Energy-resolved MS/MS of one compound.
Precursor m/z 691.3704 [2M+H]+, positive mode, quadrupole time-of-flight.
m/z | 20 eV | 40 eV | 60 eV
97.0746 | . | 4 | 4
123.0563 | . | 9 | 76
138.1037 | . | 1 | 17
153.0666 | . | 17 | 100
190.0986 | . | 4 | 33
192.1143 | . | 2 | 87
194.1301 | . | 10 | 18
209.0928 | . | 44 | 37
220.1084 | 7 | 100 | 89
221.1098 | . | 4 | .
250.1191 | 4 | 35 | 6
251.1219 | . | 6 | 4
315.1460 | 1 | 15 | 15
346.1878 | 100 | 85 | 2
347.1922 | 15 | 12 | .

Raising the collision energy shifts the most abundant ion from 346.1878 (C17H24N5O3+) to 153.0666 (C7H9N2O2+).
For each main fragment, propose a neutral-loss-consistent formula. 346.1878 C17H24N5O3+, 315.1460 C16H19N4O3+, 250.1191 C12H16N3O3+, 220.1084 C11H14N3O2+, 209.0928 C10H13N2O3+, 194.1301 C10H16N3O+, 192.1143 C10H14N3O+, 190.0986 C10H12N3O+. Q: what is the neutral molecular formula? C17H23N5O3. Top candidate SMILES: CCc1onc(C)c1NC(=O)C1CC(=O)N(C)C1c1cnn(C)c1C.
